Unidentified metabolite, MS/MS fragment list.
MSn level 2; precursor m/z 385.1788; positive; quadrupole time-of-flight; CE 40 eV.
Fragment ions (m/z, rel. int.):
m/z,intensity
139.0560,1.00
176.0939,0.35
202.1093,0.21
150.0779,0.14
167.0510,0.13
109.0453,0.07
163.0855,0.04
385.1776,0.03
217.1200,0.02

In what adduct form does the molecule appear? [M+H]+. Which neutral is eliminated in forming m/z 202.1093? C9H10FNO2. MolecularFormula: C19H21FN6O2. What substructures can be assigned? ester; methoxy; tertiary amine; aniline nitrogen; benzene ring; piperazine; pyrazole. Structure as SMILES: COC(=O)C(c1ccc(F)cc1)N1CCN(c2ncnc3c2cnn3C)CC1.
